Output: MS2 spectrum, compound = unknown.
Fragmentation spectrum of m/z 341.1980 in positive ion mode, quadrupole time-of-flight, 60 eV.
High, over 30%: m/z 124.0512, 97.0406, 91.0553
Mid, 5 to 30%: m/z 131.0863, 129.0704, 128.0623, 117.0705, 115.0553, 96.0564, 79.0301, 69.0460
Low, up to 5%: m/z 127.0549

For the [M+H]+ case the neutral comes to 341.1980 - 1.0073 = 340.1907 Da.
At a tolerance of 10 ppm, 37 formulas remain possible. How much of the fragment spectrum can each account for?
C16H25FN4O3 -1.0 ppm, 95%
C19H24N4O2 +2.3 ppm, 97%
C14H25ClN8 +4.9 ppm, 77%
C12H21FN10O +6.9 ppm, 97%
C16H28N4O2S -7.6 ppm, 95%
Rather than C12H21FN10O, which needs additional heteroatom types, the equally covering C19H24N4O2 is selected (+2.3 ppm, RDBE 10).
Given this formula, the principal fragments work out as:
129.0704 C10H9+, loss of C9H16N4O2
128.0623 C10H8+, loss of C9H17N4O2
124.0512 C5H6N3O+, loss of C14H19NO
117.0705 C9H9+, loss of C10H16N4O2
115.0553 C9H7+, loss of C10H18N4O2
97.0406 C4H5N2O+, loss of C15H20N2O
91.0553 C7H7+, loss of C12H18N4O2; benzyl/tropylium
79.0301 C4H3N2+, loss of C15H22N2O2
69.0460 C3H5N2+, loss of C16H20N2O2
For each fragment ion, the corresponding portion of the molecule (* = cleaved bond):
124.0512 *CNc1nccnc1O*
97.0406 *Oc1nccnc1*
91.0553 *C(*)c1ccccc1
79.0301 *c1nccnc1*
The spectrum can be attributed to 1-methyl-5-phenyl-4-({[3-(propan-2-yloxy)pyrazin-2-yl]amino}methyl)pyrrolidin-2-one, C19H24N4O2, CC(C)Oc1nccnc1NCC1CC(=O)N(C)C1c1ccccc1.
